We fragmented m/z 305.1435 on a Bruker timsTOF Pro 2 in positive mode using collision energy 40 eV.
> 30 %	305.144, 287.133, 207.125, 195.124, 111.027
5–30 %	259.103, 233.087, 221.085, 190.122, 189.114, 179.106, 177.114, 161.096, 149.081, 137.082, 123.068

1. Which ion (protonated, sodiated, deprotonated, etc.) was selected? [M+H]+
2. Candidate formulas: C10H23F2N2O4P (-0.4 ppm), C15H20N4OS (+1.5 ppm), C20H17FN2 (-4.4 ppm); 31 CHNOPSFCl formulas within 10 ppm
3. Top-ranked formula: C15H20N4OS
4. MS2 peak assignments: 207.125 C10H15N4O+, 195.124 C9H15N4O+, 111.027 C6H7S+
5. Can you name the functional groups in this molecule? alcohol, pyrrolidine, thiophene, pyrimidine
6. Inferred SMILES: OCC1CCCN1c1cc(NCCc2cccs2)ncn1
